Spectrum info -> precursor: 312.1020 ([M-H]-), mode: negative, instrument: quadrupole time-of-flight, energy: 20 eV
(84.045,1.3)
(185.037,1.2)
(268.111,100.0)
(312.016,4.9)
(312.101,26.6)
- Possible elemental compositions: C13H19N3O4S (-1.1 ppm), C8H20ClN7O2S (+1.6 ppm), C11H24NO5PS (-6.4 ppm), C18H16FNO3 (-6.9 ppm); 47 CHNOPSFCl formulas within 10 ppm
- Best-fit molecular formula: C13H19N3O4S
- Double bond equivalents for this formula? 6
- Can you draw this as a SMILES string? n1cc(S(=O)(=O)N2CC(C)C(C(=O)O)C2)ccc1N(C)C
